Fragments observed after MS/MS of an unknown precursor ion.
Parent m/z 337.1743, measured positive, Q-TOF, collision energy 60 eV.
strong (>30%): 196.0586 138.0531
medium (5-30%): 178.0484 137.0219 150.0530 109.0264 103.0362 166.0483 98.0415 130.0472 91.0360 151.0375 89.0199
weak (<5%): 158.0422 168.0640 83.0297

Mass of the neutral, [M+H]+ basis: 337.1743 - 1.0073 = 336.1670 Da
10 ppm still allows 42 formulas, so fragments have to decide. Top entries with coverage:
C10H21FN8O4 +0.1 ppm, 94%
C11H25N6O4P -1.4 ppm, 89%
C15H23F3N2O3 +2.8 ppm, 100%
C13H20N8O3 +3.5 ppm, 93%
C11H22F2N8S +4.2 ppm, 95%
Fragments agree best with C15H23F3N2O3, which has 4 rings plus double bonds and a +2.8 ppm error.
Going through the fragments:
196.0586 C7H9F3NO2+, loss of C8H15NO
178.0484 C7H7F3NO+, loss of C8H17NO2
166.0483 C6H7F3NO+, loss of C9H17NO2
150.0530 C6H7F3N+, loss of C9H17NO3
138.0531 C5H7F3N+, loss of C10H17NO3
137.0219 C5H4F3O+, loss of C10H20N2O2
109.0264 C4H4F3+, loss of C11H20N2O3
103.0362 C5H5F2+, loss of C10H19FN2O3
91.0360 C4H5F2+, loss of C11H19FN2O3
Confirmed: O=C(CN1CC(C(=O)O)C(C(F)(F)F)C1)NCC1CCCCC1 (C15H23F3N2O3).
